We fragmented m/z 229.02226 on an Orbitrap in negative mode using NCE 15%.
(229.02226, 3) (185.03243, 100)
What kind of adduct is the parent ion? [M-H]-. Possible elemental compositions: C7H16ClO2PS (-0.8 ppm), C14H8ClF (-1.4 ppm), C12H4F2N2O (+1.6 ppm), C9H5F3N2O2 (-3.4 ppm); 9 CHNOPSFCl formulas within 5 ppm. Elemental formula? C9H5F3N2O2. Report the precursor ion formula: C9H4F3N2O2-. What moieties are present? carboxylic acid, pyridine, imidazole, trifluoromethyl. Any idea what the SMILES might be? O=C(O)c1c(C(F)(F)F)nc2ccccn12.
